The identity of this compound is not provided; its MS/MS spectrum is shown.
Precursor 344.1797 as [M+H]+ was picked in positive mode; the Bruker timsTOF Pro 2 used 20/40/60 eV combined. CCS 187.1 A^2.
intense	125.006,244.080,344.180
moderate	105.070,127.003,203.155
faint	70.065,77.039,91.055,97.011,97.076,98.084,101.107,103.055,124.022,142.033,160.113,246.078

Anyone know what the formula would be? C19H25N3OS
Putative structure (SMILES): Cc1ccc(C(=O)NC(CN2CCN(C)CC2)c2ccccc2)s1
